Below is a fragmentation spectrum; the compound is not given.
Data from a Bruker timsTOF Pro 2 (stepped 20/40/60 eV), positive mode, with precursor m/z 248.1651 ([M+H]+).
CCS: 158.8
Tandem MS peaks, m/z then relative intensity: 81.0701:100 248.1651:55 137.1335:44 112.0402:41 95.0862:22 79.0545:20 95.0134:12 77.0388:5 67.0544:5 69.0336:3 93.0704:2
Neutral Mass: 247.1572
Precursor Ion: C15H22NO2+
Fragments: 137.1335 C10H17+; 112.0402 C5H6NO2+; 95.0862 C7H11+; 95.0134 C5H3O2+; 81.0701 C6H9+; 79.0545 C6H7+; 69.0336 C4H5O+; 67.0544 C5H7+
Formula: C15H21NO2
Rdbe: 6
Groups: amide; furan
Smiles: CC1(C)C2CCC1(C)C(NC(=O)c1ccoc1)C2
